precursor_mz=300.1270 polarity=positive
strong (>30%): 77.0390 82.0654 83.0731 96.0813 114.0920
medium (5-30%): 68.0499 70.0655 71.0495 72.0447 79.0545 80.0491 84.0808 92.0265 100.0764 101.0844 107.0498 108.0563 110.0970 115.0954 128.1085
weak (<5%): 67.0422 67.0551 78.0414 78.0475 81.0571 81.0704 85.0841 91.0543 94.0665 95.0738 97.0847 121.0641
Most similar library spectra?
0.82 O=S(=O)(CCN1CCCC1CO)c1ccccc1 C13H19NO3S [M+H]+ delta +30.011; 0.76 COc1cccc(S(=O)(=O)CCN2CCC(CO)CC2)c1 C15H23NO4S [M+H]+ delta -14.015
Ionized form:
[M+H]+
What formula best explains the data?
C14H21NO4S
Give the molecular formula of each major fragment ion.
114.0920 C6H12NO+; 96.0813 C6H10N+; 83.0731 C5H9N+; 82.0654 C5H8N+; 77.0390 C6H5+
What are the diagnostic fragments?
84.0808 = tetrahydropyridinium (piperidine type), 77.0390 = phenyl
SMILES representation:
C1CC(O)CCN1CCS(=O)(=O)c1cccc(OC)c1
Can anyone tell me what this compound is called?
1-[2-(3-methoxybenzenesulfonyl)ethyl]piperidin-4-ol
Instrument:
Bruker timsTOF Pro 2
CE:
60 eV
Collision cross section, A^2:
169.4
